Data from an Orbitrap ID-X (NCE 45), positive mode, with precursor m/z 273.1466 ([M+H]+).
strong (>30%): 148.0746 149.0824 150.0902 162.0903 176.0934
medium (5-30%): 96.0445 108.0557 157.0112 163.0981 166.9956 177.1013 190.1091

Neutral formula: C13H16N6O. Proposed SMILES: Cc1cc(CN(C)c2c(C)c(C)nc3ncnn23)no1.
